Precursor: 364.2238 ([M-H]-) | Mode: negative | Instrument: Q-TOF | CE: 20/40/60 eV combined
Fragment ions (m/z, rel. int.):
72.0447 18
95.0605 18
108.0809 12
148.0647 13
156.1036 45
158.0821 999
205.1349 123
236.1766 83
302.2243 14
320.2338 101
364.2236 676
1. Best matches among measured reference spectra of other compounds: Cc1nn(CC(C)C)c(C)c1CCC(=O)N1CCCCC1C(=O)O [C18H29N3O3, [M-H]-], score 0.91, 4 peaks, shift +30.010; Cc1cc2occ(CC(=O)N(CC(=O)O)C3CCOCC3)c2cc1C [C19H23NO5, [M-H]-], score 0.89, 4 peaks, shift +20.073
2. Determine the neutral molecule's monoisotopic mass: 365.2315
3. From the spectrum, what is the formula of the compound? C19H31N3O4
4. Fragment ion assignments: 320.2338 C18H30N3O2-; 236.1766 C13H22N3O-; 205.1349 C12H17N2O-; 158.0821 C7H12NO3-; 156.1036 C8H14NO2-
5. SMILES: c1(C)c(CCC(=O)N(CC(=O)O)C2CCOCC2)c(C)nn1CC(C)C
